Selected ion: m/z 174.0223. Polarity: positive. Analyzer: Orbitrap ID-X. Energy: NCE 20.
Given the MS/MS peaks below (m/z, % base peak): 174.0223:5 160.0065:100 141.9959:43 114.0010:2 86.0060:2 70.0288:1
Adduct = [M+H]+
Formula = C6H7NO3S
Groups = carboxylic acid; methoxy; thiazole
Smiles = COCc1ncc(C(=O)O)s1
